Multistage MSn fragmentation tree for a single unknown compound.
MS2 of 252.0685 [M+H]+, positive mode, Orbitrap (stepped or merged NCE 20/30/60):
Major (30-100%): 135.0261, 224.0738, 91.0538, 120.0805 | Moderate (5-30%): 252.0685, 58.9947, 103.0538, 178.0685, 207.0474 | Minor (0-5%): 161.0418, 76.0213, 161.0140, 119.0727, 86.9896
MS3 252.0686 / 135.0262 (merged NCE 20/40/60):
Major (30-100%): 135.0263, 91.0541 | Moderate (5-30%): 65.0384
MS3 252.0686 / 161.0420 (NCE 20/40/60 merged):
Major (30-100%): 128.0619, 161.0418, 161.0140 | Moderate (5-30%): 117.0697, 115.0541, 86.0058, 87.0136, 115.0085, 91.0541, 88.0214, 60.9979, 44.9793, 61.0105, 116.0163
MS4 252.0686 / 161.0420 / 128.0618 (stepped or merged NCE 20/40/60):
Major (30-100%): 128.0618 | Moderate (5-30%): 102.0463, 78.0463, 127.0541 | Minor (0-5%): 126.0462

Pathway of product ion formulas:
C12H14NO3S+, minus C4H7NO3 gives C8H7S+
C12H14NO3S+, minus C2H5NO3 gives C10H9S+, minus HS gives C10H8+
Formula	C12H13NO3S
Smiles	O=C(O)C1CSC(Cc2ccccc2)C(=O)N1
Name	6-benzyl-5-oxothiomorpholine-3-carboxylic acid
